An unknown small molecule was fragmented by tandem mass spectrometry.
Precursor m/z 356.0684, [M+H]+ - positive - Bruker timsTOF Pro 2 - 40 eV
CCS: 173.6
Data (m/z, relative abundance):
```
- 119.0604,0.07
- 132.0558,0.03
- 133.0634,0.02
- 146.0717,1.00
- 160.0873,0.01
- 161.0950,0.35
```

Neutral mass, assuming [M+H]+: 356.0684 - 1.0073 = 355.0611 Da.
Only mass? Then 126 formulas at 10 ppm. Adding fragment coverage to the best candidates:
C19H14ClNO4 0.0 ppm, 100%
C18H14NO5P +0.5 ppm, 100%
C18H14FN3S2 -0.5 ppm, 100%
C15H12F3N3O2S +2.5 ppm, 100%
While C15H12F3N3O2S and C19H14ClNO4 explain an equal share of the peaks, the assignment goes to C15H12F3N3O2S (+2.5 ppm, RDBE 10).
My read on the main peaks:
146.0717 C8H8N3+, loss of C7H5F3O2S
132.0558 C7H6N3+, loss of C8H7F3O2S
119.0604 C7H7N2+, loss of C8H6F3NO2S
Which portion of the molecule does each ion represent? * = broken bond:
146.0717 *CNc1ccc(C#N)cc1N*
132.0558 *Nc1ccc(C#N)cc1N*
Candidate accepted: CCNc1ccc(C#N)cc1NS(=O)(=O)c1ccc(F)c(F)c1F, C15H12F3N3O2S.
